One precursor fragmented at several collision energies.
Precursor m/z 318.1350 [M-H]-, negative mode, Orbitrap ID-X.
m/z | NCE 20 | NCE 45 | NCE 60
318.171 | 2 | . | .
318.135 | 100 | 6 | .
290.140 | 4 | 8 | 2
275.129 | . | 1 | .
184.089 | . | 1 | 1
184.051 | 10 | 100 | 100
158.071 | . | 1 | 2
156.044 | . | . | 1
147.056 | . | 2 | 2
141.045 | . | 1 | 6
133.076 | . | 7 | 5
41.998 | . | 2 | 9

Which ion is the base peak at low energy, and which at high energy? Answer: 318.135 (C18H16N5O-) and 184.051 (C10H6N3O-), respectively.
1. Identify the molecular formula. C18H17N5O
2. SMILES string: O=C(Nc1cccc(-c2ccn[nH]2)c1)c1ncnc2c1CCCC2
